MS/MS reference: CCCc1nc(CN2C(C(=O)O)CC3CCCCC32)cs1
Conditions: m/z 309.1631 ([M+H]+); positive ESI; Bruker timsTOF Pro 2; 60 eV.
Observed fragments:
m/z;intensidad;asignación
70.0668;3;C4H8N+
70.9964;100;
79.0550;5;C6H7+
81.0711;4;C6H9+
95.0860;4;C7H11+
109.1032;3;C8H13+
113.0313;3;C5H7NS+
122.0948;3;
122.0993;3;
125.0305;31;C6H7NS+
140.0536;86;C7H10NS+
142.0689;3;C7H12NS+
Collision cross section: 171.1
